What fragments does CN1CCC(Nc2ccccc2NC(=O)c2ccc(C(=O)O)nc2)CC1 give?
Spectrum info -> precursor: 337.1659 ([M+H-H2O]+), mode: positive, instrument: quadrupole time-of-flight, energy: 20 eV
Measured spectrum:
# Intense, 30-100%
96.0816 98.0972 319.1554 337.1669
# Moderate, 5-30%
264.1499 264.1552 293.1764
# Faint, 0-5%
122.0951
CCS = 185.6
